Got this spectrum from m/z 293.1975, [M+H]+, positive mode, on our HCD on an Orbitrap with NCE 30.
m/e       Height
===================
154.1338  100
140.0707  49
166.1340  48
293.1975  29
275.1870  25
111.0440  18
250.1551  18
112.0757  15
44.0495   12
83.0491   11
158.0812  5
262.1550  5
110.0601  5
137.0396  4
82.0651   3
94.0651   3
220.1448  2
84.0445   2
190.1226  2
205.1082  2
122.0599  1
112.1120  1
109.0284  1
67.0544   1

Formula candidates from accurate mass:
C15H24N4O2 (+1.0 ppm), C8H24N10S (-1.3 ppm), C10H25ClN8 (+3.9 ppm); 6 CHNOPSFCl formulas within 5 ppm
Which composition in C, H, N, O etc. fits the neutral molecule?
C15H24N4O2
Key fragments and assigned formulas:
275.1870 C15H23N4O+; 166.1340 C9H16N3+; 154.1338 C8H16N3+; 140.0707 C7H10NO2+; 111.0440 C6H7O2+
What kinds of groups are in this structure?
amide; secondary amine; pyrrolidine; pyrazole
What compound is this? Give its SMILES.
CC(C)CCn1ccc(NC(=O)C23CNCC2COC3)n1
